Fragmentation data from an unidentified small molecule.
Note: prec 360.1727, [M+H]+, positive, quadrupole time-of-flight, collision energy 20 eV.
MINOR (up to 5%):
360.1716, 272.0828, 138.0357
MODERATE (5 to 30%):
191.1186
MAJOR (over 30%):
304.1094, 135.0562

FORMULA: C19H22FN3O3
SMILES: COC(=O)c1ccc(F)c(NC(=O)c2cc(C3CC3)n(C(C)(C)C)n2)c1
